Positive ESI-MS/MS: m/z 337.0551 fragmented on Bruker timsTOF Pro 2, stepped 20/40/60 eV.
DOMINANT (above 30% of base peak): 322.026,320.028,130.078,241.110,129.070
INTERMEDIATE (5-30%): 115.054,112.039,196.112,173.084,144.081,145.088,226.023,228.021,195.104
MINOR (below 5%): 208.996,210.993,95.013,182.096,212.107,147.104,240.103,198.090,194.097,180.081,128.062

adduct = [M+H]+
neutral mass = 336.0473
formula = C15H17BrN2O2
fragments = 320.028 C15H15BrNO2+, 241.110 C15H15NO2+, 130.078 C10H10+
name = rac-(1R,2S)-2-(7-bromo-6-methyl-1,2,3,4-tetrahydroisoquinoline-2-carbonyl)cyclopropane-1-carboxamide
smiles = Cc1cc2c(cc1Br)CN(C(=O)C1CC1C(N)=O)CC2
